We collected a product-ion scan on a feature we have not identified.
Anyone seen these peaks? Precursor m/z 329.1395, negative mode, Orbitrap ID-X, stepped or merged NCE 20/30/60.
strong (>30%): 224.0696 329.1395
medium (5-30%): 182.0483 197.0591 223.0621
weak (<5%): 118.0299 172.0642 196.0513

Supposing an [M-H]- ion, M works out to 329.1395 + 1.0073 = 330.1468 Da.
25 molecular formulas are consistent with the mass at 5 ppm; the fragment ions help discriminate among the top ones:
C12H22N6O3S -1.9 ppm, 70%
C20H26S2 -2.5 ppm, 69%
C10H16F2N10O -2.7 ppm, 100%
C12H19F5N4O -3.4 ppm, 81%
C20H18N4O -3.9 ppm, 100%
Equal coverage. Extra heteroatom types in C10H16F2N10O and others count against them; C20H18N4O stands (-3.9 ppm, RDBE 14).
Key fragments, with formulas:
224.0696 C12H8N4O-, loss of C8H9
223.0621 C12H7N4O-, loss of C8H10
Result: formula C20H18N4O, SMILES CC(Nc1ncnc2[nH]c(-c3ccc(O)cc3)cc12)c1ccccc1
Compound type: Pyrroles / Substituted pyrroles
